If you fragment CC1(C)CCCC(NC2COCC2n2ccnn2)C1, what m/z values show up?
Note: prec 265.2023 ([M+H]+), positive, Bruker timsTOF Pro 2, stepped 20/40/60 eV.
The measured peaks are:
strong (>30%): 265.2030 [C14H25N4O+] 155.0933 [C6H11N4O+] 127.0869
medium (5-30%): 237.1962 126.0797 111.1172 [C8H15+] 86.0603 [C4H8NO+] 69.0703 [C5H9+]
weak (<5%): 97.0765 95.0605 94.0529 [C5H6N2+] 84.0446 [C4H6NO+] 70.0399 [C2H4N3+] 69.0452 69.0339 [C4H5O+] 68.0498 [C4H6N+]
Collision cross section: 165.4
